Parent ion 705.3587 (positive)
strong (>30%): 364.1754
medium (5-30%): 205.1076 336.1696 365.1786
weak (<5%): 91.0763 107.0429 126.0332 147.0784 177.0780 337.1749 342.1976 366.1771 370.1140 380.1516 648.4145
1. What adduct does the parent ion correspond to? [2M+Na]+
2. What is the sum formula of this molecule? C18H23N5O2
3. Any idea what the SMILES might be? O1CCC(CNC(=O)Cn2nnnc2-c2ccccc2)CC12CCC2
4. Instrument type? Bruker timsTOF Pro 2
5. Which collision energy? 20/40/60 eV combined
6. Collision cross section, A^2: 256.1
